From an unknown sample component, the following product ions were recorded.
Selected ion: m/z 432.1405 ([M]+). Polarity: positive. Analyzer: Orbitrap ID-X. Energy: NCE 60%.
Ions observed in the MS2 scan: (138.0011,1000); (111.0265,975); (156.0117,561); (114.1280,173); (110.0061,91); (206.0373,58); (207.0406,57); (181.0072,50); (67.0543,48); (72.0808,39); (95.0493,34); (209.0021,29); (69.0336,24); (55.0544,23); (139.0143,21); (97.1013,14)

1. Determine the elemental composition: C21H26N3O3S2+
2. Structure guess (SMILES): c1ccsc1CCN1C(=O)C2SC=CC2=[N+](CC(=O)N2CCCCC2CC)C1=O
